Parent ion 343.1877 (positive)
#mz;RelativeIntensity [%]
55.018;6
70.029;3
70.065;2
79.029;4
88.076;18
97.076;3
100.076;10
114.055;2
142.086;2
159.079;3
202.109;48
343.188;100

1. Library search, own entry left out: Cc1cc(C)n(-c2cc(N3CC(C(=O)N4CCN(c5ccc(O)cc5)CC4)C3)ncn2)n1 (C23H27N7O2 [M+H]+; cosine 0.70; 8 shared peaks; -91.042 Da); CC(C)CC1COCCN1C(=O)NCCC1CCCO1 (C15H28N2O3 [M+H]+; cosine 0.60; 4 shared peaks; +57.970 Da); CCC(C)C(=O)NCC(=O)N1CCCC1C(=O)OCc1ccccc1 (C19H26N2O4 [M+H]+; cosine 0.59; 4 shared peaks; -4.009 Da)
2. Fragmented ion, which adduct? [M+H]+
3. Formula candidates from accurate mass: C17H22N6O2 (0.0 ppm), C19H25F3O2 (-0.7 ppm), C9H24ClFN10O (-0.8 ppm), C16H26N2O6 (+3.9 ppm), C14H28F2N2O3S (+4.5 ppm); 22 CHNOPSFCl formulas within 5 ppm
4. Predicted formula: C17H22N6O2
5. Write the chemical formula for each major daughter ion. 202.109 C10H12N5+; 100.076 C5H10NO+; 88.076 C4H10NO+
6. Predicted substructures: amide, morpholine, pyrazole, pyrimidine
7. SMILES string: Cc1cc(C)n(-c2cc(N3CC(C(=O)N4CCOCC4)C3)ncn2)n1
8. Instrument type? Orbitrap ID-X, MSn scans merged into one pseudo-MS2
9. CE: merged NCE 20/40/45/60
